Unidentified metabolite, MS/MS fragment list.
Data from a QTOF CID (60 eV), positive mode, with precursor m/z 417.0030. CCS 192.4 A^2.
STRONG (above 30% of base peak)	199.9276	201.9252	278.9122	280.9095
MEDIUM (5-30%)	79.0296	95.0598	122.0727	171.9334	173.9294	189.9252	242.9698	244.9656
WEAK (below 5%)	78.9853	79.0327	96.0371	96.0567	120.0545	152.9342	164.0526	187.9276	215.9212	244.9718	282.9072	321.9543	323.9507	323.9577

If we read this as [M+H]+, the neutral should be 417.0030 - 1.0073 = 415.9957 Da.
Allowing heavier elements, C14H14BrFN4O3S fits at +0.8 ppm (RDBE 9).
Main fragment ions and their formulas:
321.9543 C10H10BrFNO3S+, loss of C4H5N3
278.9122 C8H5BrFO3S+, loss of C6H10N4
78.9853 CH3O2S+, loss of C13H12BrFN4O
Fragment-to-structure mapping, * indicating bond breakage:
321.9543 *CCNC(=O)c1cc(Br)cc(S(C)(=O)=O)c1F
278.9122 *C(=O)c1cc(Br)cc(S(C)(=O)=O)c1F
78.9853 *S(C)(=O)=O
Match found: C14H14BrFN4O3S / CS(=O)(=O)c1cc(Br)cc(C(=O)NCCNc2cnccn2)c1F
